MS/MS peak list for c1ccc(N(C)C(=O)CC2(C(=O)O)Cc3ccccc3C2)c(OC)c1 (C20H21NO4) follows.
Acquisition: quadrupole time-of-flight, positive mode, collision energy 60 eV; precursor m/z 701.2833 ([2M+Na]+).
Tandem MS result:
m/z        Rel. Int.
---------------------
160.074    100
183.127    30
225.052    88
362.135    27
